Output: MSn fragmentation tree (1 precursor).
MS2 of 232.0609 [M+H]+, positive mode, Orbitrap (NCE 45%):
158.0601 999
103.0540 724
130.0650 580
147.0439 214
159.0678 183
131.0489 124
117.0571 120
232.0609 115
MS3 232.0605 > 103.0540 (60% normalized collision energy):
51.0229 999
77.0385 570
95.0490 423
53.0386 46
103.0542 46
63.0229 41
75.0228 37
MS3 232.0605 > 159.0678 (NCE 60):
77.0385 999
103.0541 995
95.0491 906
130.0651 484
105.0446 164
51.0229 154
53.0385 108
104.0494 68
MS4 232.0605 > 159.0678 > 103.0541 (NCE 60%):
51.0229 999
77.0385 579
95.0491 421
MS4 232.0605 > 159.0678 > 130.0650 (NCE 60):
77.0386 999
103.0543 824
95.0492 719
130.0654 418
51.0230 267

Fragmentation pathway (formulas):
C12H10NO4+ -(C4H3NO4)-> C8H7+
C12H10NO4+ -(C2HO3)-> C10H9NO+ -(C2H2NO)-> C8H7+
C12H10NO4+ -(C2HO3)-> C10H9NO+ -(CHO)-> C9H8N+
Molecular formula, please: C12H9NO4. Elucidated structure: O=C(O)c1cc(-c2ccc3c(c2)CCO3)on1.
